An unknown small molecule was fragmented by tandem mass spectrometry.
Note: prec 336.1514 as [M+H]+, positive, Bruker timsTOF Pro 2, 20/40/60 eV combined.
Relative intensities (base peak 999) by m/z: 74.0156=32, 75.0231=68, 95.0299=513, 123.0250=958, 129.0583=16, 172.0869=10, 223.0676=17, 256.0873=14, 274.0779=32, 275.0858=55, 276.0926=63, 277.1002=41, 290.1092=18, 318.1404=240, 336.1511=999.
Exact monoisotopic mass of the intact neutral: 335.1434. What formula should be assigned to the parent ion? C20H19FN3O+. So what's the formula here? C20H18FN3O. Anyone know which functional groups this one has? amide; benzene ring; imidazole; aryl fluoride. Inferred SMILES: O=C(Nc1ccccc1-c1ncc2n1CCCC2)c1ccc(F)cc1. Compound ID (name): 4-fluoro-N-(2-{5H,6H,7H,8H-imidazo[1,5-a]pyridin-3-yl}phenyl)benzamide.
